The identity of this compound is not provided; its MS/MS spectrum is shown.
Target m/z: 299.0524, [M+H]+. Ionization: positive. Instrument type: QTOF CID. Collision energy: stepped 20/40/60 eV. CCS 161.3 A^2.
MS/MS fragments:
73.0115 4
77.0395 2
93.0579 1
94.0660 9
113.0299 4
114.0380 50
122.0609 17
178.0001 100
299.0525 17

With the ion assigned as [M+H]+, the free molecule has mass 299.0524 - 1.0073 = 298.0451.
Mass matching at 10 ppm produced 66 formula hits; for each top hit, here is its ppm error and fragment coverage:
C10H8F2N6OS +1.0 ppm, 100%
C12H12ClFN4S -1.3 ppm, 100%
C12H14N2O3S2 +1.8 ppm, 100%
C9H15FN2O4S2 -2.0 ppm, 100%
C7H9F3N6O2S -2.9 ppm, 100%
Result: C12H14N2O3S2 (+1.8 ppm, RDBE 7). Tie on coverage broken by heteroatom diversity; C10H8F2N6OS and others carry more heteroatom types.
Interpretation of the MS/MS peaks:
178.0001 C5H8NO2S2+, loss of C7H7NO
122.0609 C7H8NO+, loss of C5H7NO2S2
114.0380 C5H8NS+, loss of C7H7NO3S
113.0299 C5H7NS+, loss of C7H8NO3S
94.0660 C6H8N+, loss of C6H7NO3S2
Suggested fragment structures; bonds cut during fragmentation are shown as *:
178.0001 *S(=O)(=O)c1sc(C)nc1C
122.0609 *Nc1c(C)cccc1O
114.0380 *c1sc(C)nc1C
113.0299 *c1sc(C)nc1C
So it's Cc1nc(C)c(S(=O)(=O)Nc2c(C)cccc2O)s1, which fits C12H14N2O3S2.
